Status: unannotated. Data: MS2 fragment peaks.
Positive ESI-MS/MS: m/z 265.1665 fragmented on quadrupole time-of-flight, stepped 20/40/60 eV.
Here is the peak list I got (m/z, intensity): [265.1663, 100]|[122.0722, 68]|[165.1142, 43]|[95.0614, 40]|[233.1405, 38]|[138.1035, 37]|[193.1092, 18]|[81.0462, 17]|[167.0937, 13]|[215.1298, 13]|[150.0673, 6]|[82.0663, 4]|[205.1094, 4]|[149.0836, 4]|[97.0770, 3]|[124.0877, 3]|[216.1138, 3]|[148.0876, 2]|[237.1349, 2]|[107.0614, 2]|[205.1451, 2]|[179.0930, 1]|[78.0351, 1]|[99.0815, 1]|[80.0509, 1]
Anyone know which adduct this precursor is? [M+H]+. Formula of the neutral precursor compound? C13H20N4O2. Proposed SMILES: CNc1nc(C)cc(C(=O)NC2CCC2COC)n1.
